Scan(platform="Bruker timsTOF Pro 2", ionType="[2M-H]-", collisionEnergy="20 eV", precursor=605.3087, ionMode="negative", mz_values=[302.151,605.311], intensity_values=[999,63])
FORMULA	C16H21N3O3
